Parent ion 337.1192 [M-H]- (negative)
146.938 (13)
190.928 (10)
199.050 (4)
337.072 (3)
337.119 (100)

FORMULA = C19H18N2O4
PRECURSOR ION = C19H17N2O4-
FRAGMENTS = 199.050 C11H7N2O2-
SMILES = COc1cc(OC)cc(C(=O)NCc2cncc(-c3ccco3)c2)c1
INSTRUMENT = Orbitrap ID-X
COLLISION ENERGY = NCE 20%
